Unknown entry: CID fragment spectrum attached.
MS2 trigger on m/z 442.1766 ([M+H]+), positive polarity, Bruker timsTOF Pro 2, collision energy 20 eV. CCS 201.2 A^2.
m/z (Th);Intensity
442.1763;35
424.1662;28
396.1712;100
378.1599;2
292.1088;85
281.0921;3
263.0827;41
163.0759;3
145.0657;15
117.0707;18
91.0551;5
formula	C26H23N3O4
smiles	Cc1ccc(C(CNC(=O)c2nn(Cc3ccccc3)c(=O)c3ccccc23)C(=O)O)cc1
